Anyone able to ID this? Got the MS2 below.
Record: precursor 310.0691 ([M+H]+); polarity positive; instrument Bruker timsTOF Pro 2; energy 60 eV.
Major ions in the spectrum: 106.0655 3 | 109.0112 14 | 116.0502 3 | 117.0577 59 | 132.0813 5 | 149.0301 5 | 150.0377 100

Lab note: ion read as [M+H]+, so M = 310.0691 - 1.0073 = 309.0618 Da.
Mass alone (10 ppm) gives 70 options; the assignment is C13H15N3O2S2, error +4.1 ppm, RDBE 8.
Product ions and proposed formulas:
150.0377 C8H8NS+, loss of C5H8N2O2S
149.0301 C8H7NS+, loss of C5H9N2O2S
132.0813 C9H10N+, loss of C4H6N2O2S2
117.0577 C8H7N+, loss of C5H9N2O2S2
109.0112 C6H5S+, loss of C7H11N3O2S
Which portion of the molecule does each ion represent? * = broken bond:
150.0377 *C1CSc2ccccc2N1*
149.0301 *C1CSc2ccccc2N1*
109.0112 *Sc1ccccc1*
We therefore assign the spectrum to Cc1ncc(S(=O)(=O)N2c3ccccc3SCC2C)[nH]1, a compound of formula C13H15N3O2S2.
